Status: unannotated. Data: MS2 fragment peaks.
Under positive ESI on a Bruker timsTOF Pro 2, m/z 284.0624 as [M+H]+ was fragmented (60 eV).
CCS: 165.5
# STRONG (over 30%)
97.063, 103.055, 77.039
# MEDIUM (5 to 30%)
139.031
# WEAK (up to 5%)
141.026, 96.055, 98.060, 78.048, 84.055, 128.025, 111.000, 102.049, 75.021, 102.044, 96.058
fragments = 139.031 C8H8Cl+, 103.055 C8H7+, 77.039 C6H5+
diagnostic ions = 77.039 = phenyl
formula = C12H14ClN3OS
smiles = CC(c1ccc(Cl)cc1)S(=O)Cc1nncn1C
